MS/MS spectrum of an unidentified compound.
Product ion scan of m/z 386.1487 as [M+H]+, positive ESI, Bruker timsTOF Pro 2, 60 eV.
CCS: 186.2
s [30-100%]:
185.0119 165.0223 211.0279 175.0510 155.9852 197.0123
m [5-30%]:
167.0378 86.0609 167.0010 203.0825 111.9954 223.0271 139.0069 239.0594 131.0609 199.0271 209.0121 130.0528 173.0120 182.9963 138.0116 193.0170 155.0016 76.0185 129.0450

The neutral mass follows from [M+H]+ as 386.1487 - 1.0073 = 385.1414 Da.
Of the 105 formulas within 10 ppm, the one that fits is C17H24ClN3O5 (+2.5 ppm, RDBE 7).
Fragments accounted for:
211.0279 C9H8ClN2O2+, loss of C8H17NO3
197.0123 C8H6ClN2O2+, loss of C9H19NO3
185.0119 C7H6ClN2O2+, loss of C10H19NO3
175.0510 C9H7N2O2+, loss of C8H18ClNO3
167.0378 C8H8ClN2+, loss of C9H17NO5
165.0223 C8H6ClN2+, loss of C9H19NO5
155.9852 C6H3ClNO2+, loss of C11H22N2O3
Substructure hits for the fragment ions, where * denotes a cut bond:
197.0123 *CN(C*)c1ncc(C(=O)O)cc1Cl
155.9852 *c1ncc(C(=O)O)cc1Cl
All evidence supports C17H24ClN3O5 with the connectivity CN(C)C(=O)COCC1CN(c2ncc(C(=O)O)cc2Cl)CC(C)(C)O1.
